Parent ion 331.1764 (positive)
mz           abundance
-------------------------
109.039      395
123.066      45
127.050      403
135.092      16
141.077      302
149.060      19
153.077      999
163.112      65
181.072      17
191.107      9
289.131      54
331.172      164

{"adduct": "[M+H]+", "candidate_formulas": "C17H22N4O3 (-0.2 ppm), C12H23ClN8O (+2.4 ppm), C10H28ClN6O2P (-2.6 ppm), C11H28Cl2N6O (-3.2 ppm); 20 CHNOPSFCl formulas within 5 ppm", "formula": "C17H22N4O3", "fragments": "163.112 C11H15O+, 153.077 C6H9N4O+, 141.077 C5H9N4O+, 123.066 C5H7N4+, 109.039 C5H5N2O+", "smiles": "Cc1ccc(C(C)C)c(OCC(=O)NNC(=O)c2cc(C)[nH]n2)c1", "name": "N'-[(2-isopropyl-5-methylphenoxy)acetyl]-3-methyl-1H-pyrazole-5-carbohydrazide", "instrument": "Orbitrap ID-X", "collision_energy": "NCE 20%"}
